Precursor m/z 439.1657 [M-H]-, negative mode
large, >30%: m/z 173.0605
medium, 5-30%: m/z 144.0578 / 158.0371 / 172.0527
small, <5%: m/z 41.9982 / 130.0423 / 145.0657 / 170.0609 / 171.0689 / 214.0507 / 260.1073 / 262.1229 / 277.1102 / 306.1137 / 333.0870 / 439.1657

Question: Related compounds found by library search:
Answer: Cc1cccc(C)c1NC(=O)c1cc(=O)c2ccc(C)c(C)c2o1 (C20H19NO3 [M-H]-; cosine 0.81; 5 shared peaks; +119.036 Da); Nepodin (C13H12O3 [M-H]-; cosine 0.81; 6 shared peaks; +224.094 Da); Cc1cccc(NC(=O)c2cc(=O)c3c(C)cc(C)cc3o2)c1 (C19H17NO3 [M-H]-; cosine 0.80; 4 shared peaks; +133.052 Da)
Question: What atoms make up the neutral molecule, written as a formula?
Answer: C27H24N2O4
Question: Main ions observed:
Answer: 262.1229 C18H16NO-, 173.0605 C11H9O2-, 172.0527 C11H8O2-, 158.0371 C10H6O2-, 144.0578 C10H8O-
Question: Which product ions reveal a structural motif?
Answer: 41.9982 = cyanate
Question: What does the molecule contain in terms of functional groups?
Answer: imide, phenol, urea, benzene ring
Question: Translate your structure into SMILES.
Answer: Cc1cc(O)cc(C)c1C=C1C(=O)N(Cc2ccccc2)C(=O)N(Cc2ccccc2)C1=O
Question: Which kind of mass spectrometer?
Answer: Orbitrap ID-X
Question: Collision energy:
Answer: NCE 60%
